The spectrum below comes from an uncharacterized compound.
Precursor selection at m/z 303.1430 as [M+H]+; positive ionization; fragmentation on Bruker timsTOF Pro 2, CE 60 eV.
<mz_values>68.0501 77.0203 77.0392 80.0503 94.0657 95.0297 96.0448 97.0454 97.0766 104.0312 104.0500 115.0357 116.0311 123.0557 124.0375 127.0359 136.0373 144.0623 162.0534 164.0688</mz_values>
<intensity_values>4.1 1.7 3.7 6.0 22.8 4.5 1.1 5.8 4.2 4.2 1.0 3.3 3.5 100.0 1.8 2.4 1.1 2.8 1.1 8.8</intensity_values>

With [M+H]+ as the ion type, we get M = 303.1430 - 1.0073 = 302.1357.
Of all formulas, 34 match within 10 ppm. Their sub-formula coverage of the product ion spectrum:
C13H17F3N4O +0.9 ppm, 100%
C10H18N6O5 +6.1 ppm, 94%
C15H18N4O3 -7.2 ppm, 94%
Fragment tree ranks C13H17F3N4O first (+0.9 ppm, RDBE 6).
Product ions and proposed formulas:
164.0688 C7H9F3N+, loss of C6H9N3O
123.0557 C6H7N2O+, loss of C7H11F3N2
104.0312 C4H4F2N+, loss of C9H14FN3O
97.0766 C5H9N2+, loss of C8H9F3N2O
94.0657 C6H8N+, loss of C7H10F3N3O
Rough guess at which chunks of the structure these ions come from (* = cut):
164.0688 *CC12CNCC1(C(F)(F)F)C2
123.0557 *C(=O)c1c(C)cnn1C
97.0766 *c1c(C)cnn1C
94.0657 *CC12CNCC1(*)C2
Conclusion: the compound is Cc1cnn(C)c1C(=O)NCC12CNCC1(C(F)(F)F)C2, formula C13H17F3N4O.
